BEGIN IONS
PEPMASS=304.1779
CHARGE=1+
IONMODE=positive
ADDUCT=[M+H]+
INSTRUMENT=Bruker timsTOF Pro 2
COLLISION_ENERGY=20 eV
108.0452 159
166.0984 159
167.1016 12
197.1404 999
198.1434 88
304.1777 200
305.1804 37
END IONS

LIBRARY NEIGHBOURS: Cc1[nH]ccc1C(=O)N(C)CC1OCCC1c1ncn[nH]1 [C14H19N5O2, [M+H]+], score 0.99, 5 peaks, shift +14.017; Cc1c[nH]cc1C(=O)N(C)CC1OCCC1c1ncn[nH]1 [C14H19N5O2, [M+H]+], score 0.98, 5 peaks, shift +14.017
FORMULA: C15H21N5O2
FRAGMENTS: 197.1404 C9H17N4O+; 166.0984 C8H12N3O+; 108.0452 C6H6NO+
NAME: N,2-dimethyl-N-{[(2S,3S)-3-(3-methyl-1H-1,2,4-triazol-5-yl)oxolan-2-yl]methyl}-1H-pyrrole-3-carboxamide
SMILES: Cc1n[nH]c(C2CCOC2CN(C)C(=O)c2cc[nH]c2C)n1
